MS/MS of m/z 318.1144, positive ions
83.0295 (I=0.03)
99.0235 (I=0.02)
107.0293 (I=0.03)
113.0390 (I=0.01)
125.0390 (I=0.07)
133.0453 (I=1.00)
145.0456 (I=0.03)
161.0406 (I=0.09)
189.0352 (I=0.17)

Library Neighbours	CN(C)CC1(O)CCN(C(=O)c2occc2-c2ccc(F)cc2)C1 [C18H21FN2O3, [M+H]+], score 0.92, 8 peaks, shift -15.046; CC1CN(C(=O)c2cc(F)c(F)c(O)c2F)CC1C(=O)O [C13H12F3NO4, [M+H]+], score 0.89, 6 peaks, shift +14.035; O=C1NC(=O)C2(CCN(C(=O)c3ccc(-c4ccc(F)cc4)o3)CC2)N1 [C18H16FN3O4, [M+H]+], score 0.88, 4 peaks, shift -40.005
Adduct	[M+H]+
Neutral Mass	317.1063
Formula	C17H16FNO4
Fragments	189.0352 C11H6FO2+; 161.0406 C10H6FO+; 133.0453 C9H6F+
Smiles	O=C(O)C1CCCN(C(=O)c2occc2-c2ccc(F)cc2)C1
Instrument	Bruker timsTOF Pro 2
Collision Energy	60 eV
Ccs	168.6
